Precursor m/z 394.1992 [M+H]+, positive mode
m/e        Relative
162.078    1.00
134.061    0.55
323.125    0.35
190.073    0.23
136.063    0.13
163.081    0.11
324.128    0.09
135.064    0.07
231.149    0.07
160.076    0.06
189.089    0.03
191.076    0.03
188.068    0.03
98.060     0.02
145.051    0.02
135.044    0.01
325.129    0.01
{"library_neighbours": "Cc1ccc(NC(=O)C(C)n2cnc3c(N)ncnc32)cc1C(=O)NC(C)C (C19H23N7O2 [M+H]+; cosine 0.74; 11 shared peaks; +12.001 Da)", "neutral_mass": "393.1913", "formula": "C20H23N7O2", "fragments": "323.125 C16H15N6O2+; 190.073 C8H8N5O+; 162.078 C7H8N5+; 136.063 C5H6N5+; 134.061 C8H8NO+", "smiles": "C1CCCN1C(=O)c1ccc(NC(=O)C(C)n2cnc3c(N)ncnc32)c(C)c1", "name": "2-(6-amino-9H-purin-9-yl)-N-[2-methyl-4-(pyrrolidine-1-carbonyl)phenyl]propanamide", "instrument": "Bruker timsTOF Pro 2", "collision_energy": "40 eV", "ccs": "188.0"}
